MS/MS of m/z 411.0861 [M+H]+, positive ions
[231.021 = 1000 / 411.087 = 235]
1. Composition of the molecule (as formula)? C20H15ClN4O4
2. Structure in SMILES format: Cc1c(-c2noc(-c3ccc(Oc4ccccc4Cl)cc3)n2)c(=O)[nH]c(=O)n1C
3. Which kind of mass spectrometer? Bruker timsTOF Pro 2
4. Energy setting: 20 eV
5. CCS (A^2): 198.4
